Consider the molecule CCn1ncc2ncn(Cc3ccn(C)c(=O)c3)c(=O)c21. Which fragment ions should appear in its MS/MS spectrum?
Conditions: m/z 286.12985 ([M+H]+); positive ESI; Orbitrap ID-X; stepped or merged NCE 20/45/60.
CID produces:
```text
53.03834 ... 3
67.05390 ... 4
94.06474 ... 94
96.04399 ... 3
122.05970 ... 5
123.06748 ... 19
258.09862 ... 6
286.13016 ... 100
```
